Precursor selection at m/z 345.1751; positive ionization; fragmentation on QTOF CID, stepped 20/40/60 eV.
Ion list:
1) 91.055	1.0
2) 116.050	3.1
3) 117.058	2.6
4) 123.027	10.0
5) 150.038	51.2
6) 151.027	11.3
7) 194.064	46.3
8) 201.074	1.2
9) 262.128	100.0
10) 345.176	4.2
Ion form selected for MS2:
[M+H]+
Elemental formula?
C18H24N4OS
Structure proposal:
Cc1ccc(SC2CCCC2)c(C(=O)NCCn2cnnc2C)c1
